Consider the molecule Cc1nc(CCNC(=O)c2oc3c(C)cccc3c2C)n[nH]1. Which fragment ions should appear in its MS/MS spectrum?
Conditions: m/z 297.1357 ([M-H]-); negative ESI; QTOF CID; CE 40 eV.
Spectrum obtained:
>30%:
96.0564 117.0712 145.0660 151.0632
5-30%:
96.0609 108.0578
CCS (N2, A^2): 176.4
